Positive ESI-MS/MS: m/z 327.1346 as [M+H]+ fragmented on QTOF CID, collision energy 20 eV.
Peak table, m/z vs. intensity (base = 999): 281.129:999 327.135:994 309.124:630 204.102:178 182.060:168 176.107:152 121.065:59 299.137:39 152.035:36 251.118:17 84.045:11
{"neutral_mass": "326.1267", "candidate_formulas": "C18H18N2O4 (+2.0 ppm), C19H19FN2S (+6.2 ppm), C13H24F2N2OS2 (-7.6 ppm); 55 CHNOPSFCl formulas within 10 ppm", "formula": "C18H18N2O4", "fragments": "309.124 C18H17N2O3+, 281.129 C17H17N2O2+, 204.102 C12H14NO2+", "smiles": "O=C(O)c1ccc(C(=O)N2CC(C)OCC2c2ccccc2)cn1"}
